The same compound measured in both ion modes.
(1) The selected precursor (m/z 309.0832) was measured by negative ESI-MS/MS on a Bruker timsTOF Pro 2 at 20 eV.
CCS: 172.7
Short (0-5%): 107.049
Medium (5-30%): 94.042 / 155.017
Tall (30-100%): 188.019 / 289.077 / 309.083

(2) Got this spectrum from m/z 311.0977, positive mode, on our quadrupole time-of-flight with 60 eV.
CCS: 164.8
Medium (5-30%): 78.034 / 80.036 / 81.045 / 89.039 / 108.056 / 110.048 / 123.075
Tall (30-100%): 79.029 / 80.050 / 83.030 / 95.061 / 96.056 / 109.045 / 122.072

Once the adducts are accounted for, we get 310.0905 from 309.0832 as [M-H]-, 310.0904 from 311.0977 as [M+H]+.
Q: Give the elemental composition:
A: C13H15FN4O2S
Q: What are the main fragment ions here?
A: from the [M+H]+ precursor, 122.072 C6H8N3+, 109.045 C7H6F+, 108.056 C5H6N3+, 81.045 C4H5N2+, 79.029 C4H3N2+
Q: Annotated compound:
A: 2-fluoro-5-methyl-N-{2-[(pyrimidin-2-yl)amino]ethyl}benzene-1-sulfonamide
Q: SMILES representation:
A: Cc1ccc(F)c(S(=O)(=O)NCCNc2ncccn2)c1
